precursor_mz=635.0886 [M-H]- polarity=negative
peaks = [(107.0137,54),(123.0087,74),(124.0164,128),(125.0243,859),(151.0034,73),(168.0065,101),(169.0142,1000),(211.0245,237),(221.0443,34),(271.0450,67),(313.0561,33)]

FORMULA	C27H24O18
FRAGMENTS	211.0245 C9H7O6-; 169.0142 C7H5O5-; 125.0243 C6H5O3-
CLASS	Phenylpropanoids and polyketides / Tannins
NP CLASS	Shikimates and Phenylpropanoids > Phenolic acids (C6-C1) > Gallotannins
SMILES	c1(O)c(O)cc(C(=O)OC2C(O)C(COC(=O)c3cc(O)c(O)c(O)c3)OC(OC(=O)c3cc(O)c(O)c(O)c3)C2O)cc1O
NAME	1,3,6-Tris-o-(3,4,5-trihydroxybenzoyl)hexopyranose
REPORTED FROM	Euphorbia lunulata, Euphorbia fischeriana, among others
INSTRUMENT	Orbitrap ID-X
COLLISION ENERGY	NCE 60
